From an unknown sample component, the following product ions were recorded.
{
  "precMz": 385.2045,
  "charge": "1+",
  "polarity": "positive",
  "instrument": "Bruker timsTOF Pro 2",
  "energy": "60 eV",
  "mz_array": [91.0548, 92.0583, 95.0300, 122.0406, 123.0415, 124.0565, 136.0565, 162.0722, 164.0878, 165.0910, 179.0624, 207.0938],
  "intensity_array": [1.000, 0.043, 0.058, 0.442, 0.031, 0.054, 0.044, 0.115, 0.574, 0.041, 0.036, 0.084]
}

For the [M+H]+ case the neutral comes to 385.2045 - 1.0073 = 384.1972 Da.
Note: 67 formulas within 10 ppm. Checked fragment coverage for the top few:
C18H26F2N4O3 -0.2 ppm, 97%
C19H30FN2O3P -1.5 ppm, 97%
C20H30ClFN2O2 -2.0 ppm, 97%
C21H25FN4O2 +2.8 ppm, 97%
Explained-intensity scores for C21H25FN4O2 and C18H26F2N4O3 are indistinguishable; the molecular formula is C21H25FN4O2 (+2.8 ppm, RDBE 11).
Fragment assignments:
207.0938 C11H12FN2O+, loss of C10H14N2O
164.0878 C10H11FN+, loss of C11H15N3O2
162.0722 C10H9FN+, loss of C11H17N3O2
122.0406 C7H5FN+, loss of C14H21N3O2
91.0548 C7H7+, loss of C14H19FN4O2; benzyl/tropylium
Fragment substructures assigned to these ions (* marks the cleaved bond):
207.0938 *C(=O)NC1CCN(c2ccccc2F)C1
164.0878 *C1CCN(c2ccccc2F)C1
162.0722 *C1CCN(c2ccccc2F)C1
91.0548 *Cc1ccccc1
Top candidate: N-benzyl-2-({[1-(2-fluorophenyl)pyrrolidin-3-yl]carbamoyl}amino)propanamide, C21H25FN4O2, SMILES CC(NC(=O)NC1CCN(c2ccccc2F)C1)C(=O)NCc1ccccc1
